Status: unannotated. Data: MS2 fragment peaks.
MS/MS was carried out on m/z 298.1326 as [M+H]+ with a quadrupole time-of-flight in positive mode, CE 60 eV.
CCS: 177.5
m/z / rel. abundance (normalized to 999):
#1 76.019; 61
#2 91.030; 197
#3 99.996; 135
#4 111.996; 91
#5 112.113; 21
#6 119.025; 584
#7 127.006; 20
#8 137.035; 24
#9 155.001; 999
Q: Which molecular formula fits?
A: C14H20ClN3O2
Q: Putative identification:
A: N-(5-chloropyridin-3-yl)-4-(methoxymethyl)-4-methylpiperidine-1-carboxamide
Q: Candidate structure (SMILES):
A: COCC1(C)CCN(C(=O)Nc2cncc(Cl)c2)CC1
